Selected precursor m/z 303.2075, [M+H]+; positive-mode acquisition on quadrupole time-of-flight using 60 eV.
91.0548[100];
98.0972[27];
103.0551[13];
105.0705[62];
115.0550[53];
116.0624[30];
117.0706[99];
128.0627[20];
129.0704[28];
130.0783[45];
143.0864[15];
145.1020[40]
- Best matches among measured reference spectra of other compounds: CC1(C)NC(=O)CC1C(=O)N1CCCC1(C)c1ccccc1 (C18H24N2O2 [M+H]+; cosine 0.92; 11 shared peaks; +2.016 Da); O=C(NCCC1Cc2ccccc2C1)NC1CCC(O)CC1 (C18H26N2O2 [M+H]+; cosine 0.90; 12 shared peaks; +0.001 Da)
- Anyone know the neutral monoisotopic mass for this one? 302.1994
- Formula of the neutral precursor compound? C18H26N2O2
- What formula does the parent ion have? C18H27N2O2+
- Assigned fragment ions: 117.0706 C9H9+; 105.0705 C8H9+; 91.0548 C7H7+
- Substructure-indicative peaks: 91.0548 = benzyl/tropylium
- Suggested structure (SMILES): O=C(NC1CCCCc2ccccc21)N1CCC(C(C)O)C1
